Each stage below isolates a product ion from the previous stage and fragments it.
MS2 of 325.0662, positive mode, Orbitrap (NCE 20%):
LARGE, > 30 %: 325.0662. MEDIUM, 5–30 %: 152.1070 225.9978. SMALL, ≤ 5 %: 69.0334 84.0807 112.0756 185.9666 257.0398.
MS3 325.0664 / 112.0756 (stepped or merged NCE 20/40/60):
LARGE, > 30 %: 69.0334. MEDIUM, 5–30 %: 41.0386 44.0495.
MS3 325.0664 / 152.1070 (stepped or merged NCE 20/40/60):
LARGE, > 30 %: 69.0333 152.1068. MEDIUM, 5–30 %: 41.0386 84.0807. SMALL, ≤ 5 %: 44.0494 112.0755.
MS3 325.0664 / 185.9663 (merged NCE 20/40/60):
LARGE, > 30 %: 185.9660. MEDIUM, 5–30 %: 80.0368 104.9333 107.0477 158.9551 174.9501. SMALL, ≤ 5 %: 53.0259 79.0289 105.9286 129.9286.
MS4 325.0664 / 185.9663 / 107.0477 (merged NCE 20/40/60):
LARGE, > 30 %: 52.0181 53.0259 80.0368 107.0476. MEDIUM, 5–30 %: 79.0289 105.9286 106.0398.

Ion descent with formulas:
C13H18BrN4O+, minus C7H8BrN3 gives C6H10NO+
C13H18BrN4O+, minus C4H4BrN3 gives C9H14NO+
C13H18BrN4O+, minus C8H13NO gives C5H5BrN3+, minus Br gives C5H5N3+
Question: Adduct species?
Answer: [M+H]+
Question: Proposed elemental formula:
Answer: C13H17BrN4O
Question: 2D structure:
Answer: CN(CC1CN(c2ncc(Br)cn2)C1)C(=O)C1CC1
